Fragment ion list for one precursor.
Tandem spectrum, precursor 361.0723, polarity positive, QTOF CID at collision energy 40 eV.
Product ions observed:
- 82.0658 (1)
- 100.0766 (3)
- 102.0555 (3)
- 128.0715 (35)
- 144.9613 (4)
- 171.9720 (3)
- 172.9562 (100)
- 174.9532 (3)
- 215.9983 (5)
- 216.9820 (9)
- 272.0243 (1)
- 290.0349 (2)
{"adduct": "[M+H]+", "formula": "C15H18Cl2N2O4", "groups": "carboxylic acid; amide; tertiary amine; benzene ring; morpholine; aryl chloride", "smiles": "C1C(CN(C)CC(=O)O)OCCN1C(=O)c1cc(Cl)ccc1Cl"}
